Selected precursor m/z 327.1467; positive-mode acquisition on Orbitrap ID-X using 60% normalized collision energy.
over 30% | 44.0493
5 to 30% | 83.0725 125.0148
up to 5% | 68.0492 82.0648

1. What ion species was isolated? [M+H]+
2. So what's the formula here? C16H23ClN2O3
3. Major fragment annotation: 125.0148 C7H6Cl+, 83.0725 C5H9N+, 82.0648 C5H8N+, 44.0493 C2H6N+
4. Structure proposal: C(CNC(=O)OC)OC(c1cccc(Cl)c1)C1CCCNC1
